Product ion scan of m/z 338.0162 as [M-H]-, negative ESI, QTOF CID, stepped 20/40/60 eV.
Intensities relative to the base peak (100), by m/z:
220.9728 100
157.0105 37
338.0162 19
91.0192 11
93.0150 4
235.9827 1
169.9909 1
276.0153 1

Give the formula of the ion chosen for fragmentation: C11H10F2NO7S-. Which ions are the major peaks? 157.0105 C7H3F2O2-; 93.0150 C6H2F-; 91.0192 C6H3O-. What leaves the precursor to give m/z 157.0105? C4H7NO5S. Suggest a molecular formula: C11H11F2NO7S. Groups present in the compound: carboxylic acid; alcohol; sulfonamide; benzene ring. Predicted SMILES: CC(O)C(NS(=O)(=O)c1ccc2c(c1)OC(F)(F)O2)C(=O)O. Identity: (2S,3S)-2-(2,2-difluoro-1,3-dioxaindane-5-sulfonamido)-3-hydroxybutanoic acid.
